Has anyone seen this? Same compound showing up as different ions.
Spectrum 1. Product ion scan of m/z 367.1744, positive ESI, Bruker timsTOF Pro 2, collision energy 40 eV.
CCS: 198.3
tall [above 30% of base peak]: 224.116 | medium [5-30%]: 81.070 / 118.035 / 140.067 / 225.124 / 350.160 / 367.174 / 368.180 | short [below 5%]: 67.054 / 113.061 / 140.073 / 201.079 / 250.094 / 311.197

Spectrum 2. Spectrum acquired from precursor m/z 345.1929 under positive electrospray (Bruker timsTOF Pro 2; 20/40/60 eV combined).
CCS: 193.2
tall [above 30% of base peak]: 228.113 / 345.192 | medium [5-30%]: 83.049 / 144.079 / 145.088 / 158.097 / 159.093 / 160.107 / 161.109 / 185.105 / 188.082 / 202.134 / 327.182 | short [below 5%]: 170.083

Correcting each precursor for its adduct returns 344.1852 from 367.1744 as [M+Na]+; 344.1856 from 345.1929 as [M+H]+.
What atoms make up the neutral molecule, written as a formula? C18H24N4O3
Major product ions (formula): from the [M+Na]+ precursor, 250.094 C13H13N3NaO+; 224.116 C12H15N3Na+; 201.079 C10H9N4O+; 140.067 C5H11NNaO2+; 113.061 C6H9O2+
Name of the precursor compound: 3-[1-(3,5-dimethylphenyl)-5-methyl-1H-pyrazol-3-yl]-1-[(3-hydroxyoxolan-3-yl)methyl]urea
Structure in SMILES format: Cc1cc(C)cc(-n2nc(NC(=O)NCC3(O)CCOC3)cc2C)c1
